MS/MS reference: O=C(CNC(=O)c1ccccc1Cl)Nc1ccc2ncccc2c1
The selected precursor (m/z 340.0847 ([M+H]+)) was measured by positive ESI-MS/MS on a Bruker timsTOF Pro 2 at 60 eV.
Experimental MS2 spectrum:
major [over 30%]	171.056 / 157.076 / 145.076 / 144.081 / 138.995 / 129.057 / 128.050
moderate [5 to 30%]	117.057
Ion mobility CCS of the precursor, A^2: 183.7
